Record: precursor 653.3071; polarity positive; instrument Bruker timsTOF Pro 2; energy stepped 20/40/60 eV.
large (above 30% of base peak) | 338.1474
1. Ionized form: [2M+Na]+
2. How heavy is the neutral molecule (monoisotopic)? 315.1583
3. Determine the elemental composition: C17H21N3O3
4. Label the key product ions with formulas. 338.1474 C17H21N3NaO3+
